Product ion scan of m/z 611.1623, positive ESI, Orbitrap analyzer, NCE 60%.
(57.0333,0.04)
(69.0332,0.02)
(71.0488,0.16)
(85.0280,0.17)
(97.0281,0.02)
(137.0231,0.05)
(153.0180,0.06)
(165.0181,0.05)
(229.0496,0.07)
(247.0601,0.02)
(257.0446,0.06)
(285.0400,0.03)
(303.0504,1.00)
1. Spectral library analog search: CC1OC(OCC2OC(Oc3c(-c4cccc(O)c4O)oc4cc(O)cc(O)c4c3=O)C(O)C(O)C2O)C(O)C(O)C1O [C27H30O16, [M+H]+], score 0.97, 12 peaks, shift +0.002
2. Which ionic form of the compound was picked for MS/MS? [M+H]+
3. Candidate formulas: C27H30O16 (+2.7 ppm), C29H26F3N6O2PS (+3.7 ppm), C19H37F3O14S2 (-4.4 ppm); 507 CHNOPSFCl formulas within 5 ppm
4. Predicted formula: C27H30O16
5. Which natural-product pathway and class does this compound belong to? Shikimates and Phenylpropanoids; Flavonoids
6. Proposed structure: CC1OC(OCC2OC(Oc3c(-c4ccc(O)c(O)c4)oc4cc(O)cc(O)c4c3=O)C(O)C(O)C2O)C(O)C(O)C1O
